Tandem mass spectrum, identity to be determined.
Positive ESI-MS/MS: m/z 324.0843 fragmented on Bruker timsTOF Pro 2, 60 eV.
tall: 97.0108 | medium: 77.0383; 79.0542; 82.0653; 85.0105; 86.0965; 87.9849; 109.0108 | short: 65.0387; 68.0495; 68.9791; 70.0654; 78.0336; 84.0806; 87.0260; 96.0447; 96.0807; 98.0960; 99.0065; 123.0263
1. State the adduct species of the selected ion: [M+H]+
2. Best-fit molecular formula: C14H17N3O2S2
3. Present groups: amide, thioether, thiophene
4. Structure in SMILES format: CCN(C(=O)CSc1nnc(Cc2cccs2)o1)C1CC1
